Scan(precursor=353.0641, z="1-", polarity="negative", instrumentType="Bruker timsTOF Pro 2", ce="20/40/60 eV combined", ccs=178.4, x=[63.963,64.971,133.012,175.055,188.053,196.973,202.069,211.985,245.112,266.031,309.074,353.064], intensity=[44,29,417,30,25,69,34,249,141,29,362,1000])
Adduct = [M-H]-
Neutral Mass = 354.0708
Candidate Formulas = C21H8F2N4 (-0.9 ppm), C15H18N2O4S2 (+1.6 ppm), C14H14F4O6 (-3.6 ppm); 138 CHNOPSFCl formulas within 10 ppm
Formula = C15H18N2O4S2
Groups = carboxylic acid, tertiary amine, sulfonamide, benzene ring, piperidine, thiophene
Smiles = O=C(O)CN1CCC(NS(=O)(=O)c2csc3ccccc23)CC1
